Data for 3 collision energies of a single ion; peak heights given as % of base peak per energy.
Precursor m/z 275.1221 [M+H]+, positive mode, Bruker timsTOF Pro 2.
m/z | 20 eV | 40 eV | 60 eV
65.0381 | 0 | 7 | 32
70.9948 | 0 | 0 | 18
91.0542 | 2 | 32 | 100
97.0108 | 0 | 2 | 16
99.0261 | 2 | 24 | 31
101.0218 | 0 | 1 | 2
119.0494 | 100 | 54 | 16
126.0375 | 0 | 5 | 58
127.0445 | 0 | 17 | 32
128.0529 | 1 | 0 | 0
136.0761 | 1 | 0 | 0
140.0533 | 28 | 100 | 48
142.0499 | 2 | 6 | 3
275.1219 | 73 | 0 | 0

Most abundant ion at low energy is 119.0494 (C8H7O+); at high energy it is 91.0542 (C7H7+).
Fragment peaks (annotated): 140.0533 C7H10NS+; 127.0445 C6H9NS+; 126.0375 C6H8NS+; 119.0494 C8H7O+; 97.0108 C5H5S+; 91.0542 C7H7+
MolecularFormula: C15H18N2OS
SMILES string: Cc1ccc(C(=O)NCCc2sc(C)nc2C)cc1
